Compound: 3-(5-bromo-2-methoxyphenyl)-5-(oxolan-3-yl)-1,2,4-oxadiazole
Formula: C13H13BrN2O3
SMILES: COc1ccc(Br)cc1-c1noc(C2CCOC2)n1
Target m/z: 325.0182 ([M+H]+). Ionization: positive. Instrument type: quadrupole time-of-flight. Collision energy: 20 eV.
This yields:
MAJOR [over 30%]: m/z 99.045, 226.982 [C8H8BrN2O+]
MODERATE [5 to 30%]: m/z 71.050 [C4H7O+], 325.019 [C13H14BrN2O3+]
MINOR [up to 5%]: m/z 197.956, 199.971
CCS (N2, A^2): 162.3
